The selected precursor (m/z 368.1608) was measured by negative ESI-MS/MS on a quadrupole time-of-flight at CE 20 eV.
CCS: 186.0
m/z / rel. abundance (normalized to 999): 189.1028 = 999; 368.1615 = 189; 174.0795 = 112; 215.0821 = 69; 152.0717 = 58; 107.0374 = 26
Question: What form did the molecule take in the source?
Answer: [M-H]-
Question: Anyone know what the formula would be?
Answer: C20H23N3O4
Question: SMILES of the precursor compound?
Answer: COCOc1ccc(NC(=O)NCCc2c[nH]c3ccc(OC)cc23)cc1
